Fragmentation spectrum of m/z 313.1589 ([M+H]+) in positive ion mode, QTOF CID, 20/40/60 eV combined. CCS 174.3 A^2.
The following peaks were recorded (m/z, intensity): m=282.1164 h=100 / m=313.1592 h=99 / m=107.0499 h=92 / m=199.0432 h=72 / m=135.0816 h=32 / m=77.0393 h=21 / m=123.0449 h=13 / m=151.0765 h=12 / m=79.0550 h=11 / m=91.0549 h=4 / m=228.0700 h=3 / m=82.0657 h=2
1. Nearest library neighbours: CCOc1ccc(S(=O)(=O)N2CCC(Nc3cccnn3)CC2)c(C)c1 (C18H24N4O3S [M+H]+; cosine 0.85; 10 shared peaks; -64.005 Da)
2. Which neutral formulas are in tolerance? C15H24N2O3S (+2.8 ppm), C12H23ClF2N4O (-3.9 ppm), C17H22F2O3 (-6.7 ppm); 34 CHNOPSFCl formulas within 10 ppm
3. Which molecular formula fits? C15H24N2O3S
4. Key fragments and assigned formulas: 282.1164 C14H20NO3S+, 199.0432 C9H11O3S+, 135.0816 C9H11O+, 107.0499 C7H7O+, 91.0549 C7H7+, 79.0550 C6H7+, 77.0393 C6H5+
5. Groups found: secondary amine, sulfonamide, benzene ring, piperidine
6. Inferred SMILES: CCOc1ccc(S(=O)(=O)N2CCCC(NC)C2)c(C)c1
